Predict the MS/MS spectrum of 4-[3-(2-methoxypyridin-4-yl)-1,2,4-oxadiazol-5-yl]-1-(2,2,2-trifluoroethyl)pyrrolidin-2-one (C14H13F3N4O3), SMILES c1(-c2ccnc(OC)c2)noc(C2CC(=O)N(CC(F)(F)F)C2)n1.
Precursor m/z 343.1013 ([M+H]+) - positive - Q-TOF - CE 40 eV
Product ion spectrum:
Big peaks [>30%]: 151.0507	343.1016. Mid-size peaks [5-30%]: 135.0559	150.0669	166.0480. Small peaks [<5%]: 323.0964	311.0758	119.0248.
